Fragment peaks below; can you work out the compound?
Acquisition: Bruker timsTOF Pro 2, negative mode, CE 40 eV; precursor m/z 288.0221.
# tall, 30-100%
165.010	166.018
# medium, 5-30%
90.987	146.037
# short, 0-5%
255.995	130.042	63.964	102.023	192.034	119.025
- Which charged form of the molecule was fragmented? [M-H]-
- Precursor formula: C10H11ClN3O3S-
- Which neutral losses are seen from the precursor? CH4O (methanol) to 255.995
- State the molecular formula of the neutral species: C10H12ClN3O3S
- RDBE: 6
- Resolved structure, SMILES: c1(Cl)ccc(NS(=O)(=O)CCOC)c2[nH]ncc12
